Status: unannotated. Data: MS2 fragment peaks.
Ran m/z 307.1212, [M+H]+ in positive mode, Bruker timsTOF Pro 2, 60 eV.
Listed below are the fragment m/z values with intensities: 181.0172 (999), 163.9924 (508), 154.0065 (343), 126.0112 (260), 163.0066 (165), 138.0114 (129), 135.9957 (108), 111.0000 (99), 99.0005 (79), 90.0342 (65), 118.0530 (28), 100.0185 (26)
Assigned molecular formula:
C16H19ClN2O2
Structure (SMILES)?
n1(CC2(O)CCC(C)CC2)cnc2cc(Cl)ccc2c1=O
